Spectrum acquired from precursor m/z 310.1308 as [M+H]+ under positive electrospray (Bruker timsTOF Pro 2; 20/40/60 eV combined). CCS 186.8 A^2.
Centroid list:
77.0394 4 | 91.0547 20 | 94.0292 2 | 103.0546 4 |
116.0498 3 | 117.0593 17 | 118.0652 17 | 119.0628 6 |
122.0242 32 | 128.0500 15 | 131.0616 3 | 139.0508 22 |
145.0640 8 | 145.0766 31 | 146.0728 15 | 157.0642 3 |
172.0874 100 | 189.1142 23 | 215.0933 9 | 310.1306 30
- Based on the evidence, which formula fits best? C16H15N5O2
- Identify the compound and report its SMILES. CC(NC(=O)c1cnccc1O)c1ccc(-n2cncn2)cc1
